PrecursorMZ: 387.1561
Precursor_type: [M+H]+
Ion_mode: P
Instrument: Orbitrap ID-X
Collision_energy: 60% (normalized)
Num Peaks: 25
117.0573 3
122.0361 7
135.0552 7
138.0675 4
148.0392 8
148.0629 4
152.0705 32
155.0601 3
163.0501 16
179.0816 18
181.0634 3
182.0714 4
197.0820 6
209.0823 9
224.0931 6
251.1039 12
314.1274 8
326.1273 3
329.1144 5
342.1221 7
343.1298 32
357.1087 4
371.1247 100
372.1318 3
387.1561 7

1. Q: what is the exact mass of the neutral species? 386.1491
2. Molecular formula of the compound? C21H18N6O2
3. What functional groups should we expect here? methoxy, benzene ring, pyrazole, pyrimidine
4. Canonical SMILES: COc1ccc(-c2nc3c4cnn(-c5ccccc5C)c4ncn3n2)cc1OC
